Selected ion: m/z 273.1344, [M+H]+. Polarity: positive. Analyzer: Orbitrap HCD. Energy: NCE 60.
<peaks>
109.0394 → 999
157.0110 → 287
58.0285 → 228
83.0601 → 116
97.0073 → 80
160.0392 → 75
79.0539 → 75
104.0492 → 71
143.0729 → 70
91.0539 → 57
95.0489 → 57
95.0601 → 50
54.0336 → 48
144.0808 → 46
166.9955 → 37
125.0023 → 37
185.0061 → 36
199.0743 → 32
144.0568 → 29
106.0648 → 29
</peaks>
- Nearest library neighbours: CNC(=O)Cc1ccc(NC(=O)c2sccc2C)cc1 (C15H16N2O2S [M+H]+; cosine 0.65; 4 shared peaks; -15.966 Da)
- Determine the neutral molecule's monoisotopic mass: 272.1273
- Molecular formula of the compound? C14H16N4O2
- Predicted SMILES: CNC(=O)c1ccc(C)c(NC(=O)c2ccnn2C)c1
